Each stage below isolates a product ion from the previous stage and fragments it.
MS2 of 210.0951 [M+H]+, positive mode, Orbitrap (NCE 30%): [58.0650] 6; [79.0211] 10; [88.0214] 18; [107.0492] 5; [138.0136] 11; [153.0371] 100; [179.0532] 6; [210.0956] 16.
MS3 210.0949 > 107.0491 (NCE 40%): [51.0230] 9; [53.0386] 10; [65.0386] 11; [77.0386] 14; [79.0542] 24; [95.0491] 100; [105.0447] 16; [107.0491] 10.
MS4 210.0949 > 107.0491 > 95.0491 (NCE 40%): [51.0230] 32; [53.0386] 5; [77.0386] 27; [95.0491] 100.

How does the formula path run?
C11H16NOS+ -(C4H9NS)-> C7H7O+ -(C)-> C6H7O+
1. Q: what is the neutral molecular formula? C11H15NOS
2. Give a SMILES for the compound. COc1ccc2c(c1)CN(C)CCS2
